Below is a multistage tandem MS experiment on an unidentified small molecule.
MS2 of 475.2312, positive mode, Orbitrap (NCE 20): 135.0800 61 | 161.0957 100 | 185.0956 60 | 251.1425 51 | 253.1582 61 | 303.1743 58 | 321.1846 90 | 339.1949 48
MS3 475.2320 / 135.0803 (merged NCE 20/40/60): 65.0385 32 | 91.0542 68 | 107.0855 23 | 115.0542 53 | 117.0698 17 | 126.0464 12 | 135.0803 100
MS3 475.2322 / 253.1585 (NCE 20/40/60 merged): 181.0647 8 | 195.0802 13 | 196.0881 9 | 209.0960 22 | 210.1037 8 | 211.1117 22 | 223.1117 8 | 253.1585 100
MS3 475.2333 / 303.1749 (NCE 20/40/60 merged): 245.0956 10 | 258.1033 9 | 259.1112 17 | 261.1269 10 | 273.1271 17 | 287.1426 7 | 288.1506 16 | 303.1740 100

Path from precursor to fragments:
C26H35O8+, minus C17H24O7 gives C9H11O+
C26H35O8+, minus C8H14O7 gives C18H21O+
C26H35O8+, minus C4H12O7 gives C22H23O+
1. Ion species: [M+H]+
2. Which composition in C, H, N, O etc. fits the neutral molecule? C26H34O8
3. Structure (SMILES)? CC1CC2C(C(O)CC3(C)C2CCC3(O)C(=O)COC(=O)CCC(=O)O)C2(C)C=CC(=O)C=C12
4. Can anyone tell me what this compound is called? Methylprednisolone hemisuccinate
